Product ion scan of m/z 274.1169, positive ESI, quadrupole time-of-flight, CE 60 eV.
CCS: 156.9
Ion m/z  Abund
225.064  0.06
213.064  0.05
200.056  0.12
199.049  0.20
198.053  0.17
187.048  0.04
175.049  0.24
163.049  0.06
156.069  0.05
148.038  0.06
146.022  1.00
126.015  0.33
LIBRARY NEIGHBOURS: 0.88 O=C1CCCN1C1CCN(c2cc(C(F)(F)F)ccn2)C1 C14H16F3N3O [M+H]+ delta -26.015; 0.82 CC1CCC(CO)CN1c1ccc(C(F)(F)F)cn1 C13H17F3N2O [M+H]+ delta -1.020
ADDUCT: [M+H]+
FORMULA: C12H14F3N3O
SMILES: CNC(=O)C1CCN(c2cc(C(F)(F)F)ccn2)C1
NAME: N-methyl-1-[4-(trifluoromethyl)pyridin-2-yl]pyrrolidine-3-carboxamide
